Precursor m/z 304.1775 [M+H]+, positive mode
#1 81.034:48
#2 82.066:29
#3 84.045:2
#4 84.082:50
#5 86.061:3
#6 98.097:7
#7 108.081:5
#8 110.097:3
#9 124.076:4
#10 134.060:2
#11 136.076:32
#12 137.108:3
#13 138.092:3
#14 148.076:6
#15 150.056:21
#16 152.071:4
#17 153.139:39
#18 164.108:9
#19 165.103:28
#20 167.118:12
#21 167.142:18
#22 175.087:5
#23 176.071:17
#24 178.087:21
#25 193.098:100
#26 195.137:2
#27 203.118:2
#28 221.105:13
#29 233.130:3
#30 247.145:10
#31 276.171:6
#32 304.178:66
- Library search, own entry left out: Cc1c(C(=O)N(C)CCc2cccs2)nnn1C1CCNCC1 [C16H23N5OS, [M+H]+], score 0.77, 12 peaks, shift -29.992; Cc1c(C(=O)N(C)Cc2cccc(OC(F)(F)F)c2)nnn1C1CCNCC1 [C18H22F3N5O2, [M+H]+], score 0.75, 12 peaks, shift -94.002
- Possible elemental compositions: C10H24F3N5S (-0.8 ppm), C15H21N5O2 (+2.3 ppm), C12H25ClF3N3 (+4.3 ppm), C9H23F2N5O4 (-5.2 ppm), C10H19F2N9 (-9.6 ppm); 14 CHNOPSFCl formulas within 10 ppm
- What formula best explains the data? C15H21N5O2
- Key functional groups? amide; secondary amine; piperidine; furan
- Write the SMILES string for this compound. Cc1c(C(=O)N(C)Cc2ccco2)nnn1C1CCNCC1
- MS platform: Bruker timsTOF Pro 2
- Collision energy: 20 eV
- CCS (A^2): 179.7
